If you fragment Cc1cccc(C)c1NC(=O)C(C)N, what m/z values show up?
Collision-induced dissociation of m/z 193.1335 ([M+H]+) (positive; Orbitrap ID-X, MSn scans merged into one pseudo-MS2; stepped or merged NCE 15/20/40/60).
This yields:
(44.049) 100 C2H6N+
(79.054) 7
(95.049) 9
(105.070) 15 C8H9+
(106.065) 5 C7H8N+
(107.073) 7 C7H9N+
(122.096) 36 C8H12N+
(193.133) 12 C11H17N2O+
